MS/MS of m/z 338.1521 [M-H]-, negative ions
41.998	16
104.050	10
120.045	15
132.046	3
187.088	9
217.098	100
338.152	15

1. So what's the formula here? C19H21N3O3
2. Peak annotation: 217.098 C12H13N2O2-; 187.088 C11H11N2O-; 120.045 C7H6NO-; 104.050 C7H6N-; 41.998 CNO-
3. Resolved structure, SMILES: c1ccc(C(=O)NC(Cc2cccnc2)C(=O)NC2CCOC2)cc1
4. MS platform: Orbitrap ID-X
5. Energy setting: NCE 20/30/60 merged
